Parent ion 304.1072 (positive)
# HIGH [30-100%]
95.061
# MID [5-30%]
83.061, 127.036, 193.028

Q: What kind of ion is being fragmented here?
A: [M+H]+
Q: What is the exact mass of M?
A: 303.0995
Q: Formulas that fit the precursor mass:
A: C13H13F4N3O (+1.5 ppm), C10H14F5N3O2 (-2.3 ppm), C8H14FN9OS (-8.8 ppm); 45 CHNOPSFCl formulas within 10 ppm
Q: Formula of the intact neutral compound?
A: C13H13F4N3O
Q: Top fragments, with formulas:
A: 193.028 C8H5F4O+; 83.061 C4H7N2+
Q: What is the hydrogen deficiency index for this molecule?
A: 7
Q: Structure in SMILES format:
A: Cn1nccc1CNCc1c(F)cccc1OC(F)(F)F
Q: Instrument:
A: Bruker timsTOF Pro 2
Q: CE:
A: 40 eV
Q: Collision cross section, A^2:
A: 160.8
